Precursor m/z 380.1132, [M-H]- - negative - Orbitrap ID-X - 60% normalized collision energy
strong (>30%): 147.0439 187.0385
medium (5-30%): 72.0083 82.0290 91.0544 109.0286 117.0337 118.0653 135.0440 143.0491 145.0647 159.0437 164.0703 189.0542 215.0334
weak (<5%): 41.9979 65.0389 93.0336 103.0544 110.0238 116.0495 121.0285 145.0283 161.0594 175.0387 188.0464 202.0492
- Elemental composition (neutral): C21H19NO6
- RDBE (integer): 13
- Class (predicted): Organic acids and derivatives / Carboxylic acids and derivatives
- Please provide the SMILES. Cc1c(CC(=O)NC(Cc2ccccc2)C(=O)O)c(=O)oc2cc(O)ccc12
- Library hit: EiM07-28439
